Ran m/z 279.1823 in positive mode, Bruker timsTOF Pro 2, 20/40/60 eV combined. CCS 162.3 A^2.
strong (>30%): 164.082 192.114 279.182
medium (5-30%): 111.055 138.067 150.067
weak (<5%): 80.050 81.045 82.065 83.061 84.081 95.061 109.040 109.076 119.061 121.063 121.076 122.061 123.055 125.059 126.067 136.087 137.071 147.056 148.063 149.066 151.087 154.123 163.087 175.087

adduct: [M+H]+
formula: C14H22N4O2
smiles: Cn1ccnc(N2CCCC(NC3CCOC3)C2)c1=O
